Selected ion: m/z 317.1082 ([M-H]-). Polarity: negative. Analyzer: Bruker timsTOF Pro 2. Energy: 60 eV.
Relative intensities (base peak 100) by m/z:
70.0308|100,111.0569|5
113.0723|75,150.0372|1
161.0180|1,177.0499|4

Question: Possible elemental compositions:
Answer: C11H21ClF2N2O4 (-1.0 ppm), C15H18N4O2S (+1.4 ppm), C10H19ClN8S (+4.0 ppm), C14H23ClN2O2S (-4.4 ppm), C16H19N2O3P (+6.8 ppm); 58 CHNOPSFCl formulas within 10 ppm
Question: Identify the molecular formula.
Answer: C15H18N4O2S
Question: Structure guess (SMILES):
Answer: CCc1ccc2nc(NC(=O)N3CCC(C(N)=O)C3)sc2c1
